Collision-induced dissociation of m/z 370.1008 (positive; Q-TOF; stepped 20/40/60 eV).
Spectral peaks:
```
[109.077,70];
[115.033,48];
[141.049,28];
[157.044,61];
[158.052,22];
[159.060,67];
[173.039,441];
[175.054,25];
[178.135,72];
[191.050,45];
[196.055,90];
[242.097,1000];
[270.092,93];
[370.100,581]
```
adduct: [M+H]+
formula: C14H19N5O3S2
groups: amide, sulfonamide, pyrrolidine, imidazole, thiazole
smiles: CCn1cc(S(=O)(=O)N2CCCC2C(=O)Nc2nccs2)nc1C
